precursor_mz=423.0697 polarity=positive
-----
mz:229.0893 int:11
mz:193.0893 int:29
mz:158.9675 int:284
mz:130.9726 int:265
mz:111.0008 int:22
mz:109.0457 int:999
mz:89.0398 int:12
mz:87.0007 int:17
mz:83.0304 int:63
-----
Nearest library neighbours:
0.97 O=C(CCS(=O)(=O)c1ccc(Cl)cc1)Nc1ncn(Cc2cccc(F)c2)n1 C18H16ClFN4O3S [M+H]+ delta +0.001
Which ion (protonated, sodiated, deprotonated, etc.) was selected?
[M+H]+
Candidate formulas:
C18H16ClFN4O3S (+2.0 ppm), C9H20F5N4O3PS2 (-2.5 ppm), C15H12ClFN8O4 (-7.1 ppm), C20H4F2N10 (+8.5 ppm), C18H19ClF3O4P (-8.8 ppm); 303 CHNOPSFCl formulas within 10 ppm
Which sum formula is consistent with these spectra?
C18H16ClFN4O3S
Proposed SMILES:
O=C(CCS(=O)(=O)c1ccccc1Cl)Nc1ncn(Cc2cccc(F)c2)n1
Which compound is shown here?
3-(2-chlorobenzenesulfonyl)-N-{1-[(3-fluorophenyl)methyl]-1H-1,2,4-triazol-3-yl}propanamide
Which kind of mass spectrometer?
Bruker timsTOF Pro 2
Collision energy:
60 eV
CCS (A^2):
198.5
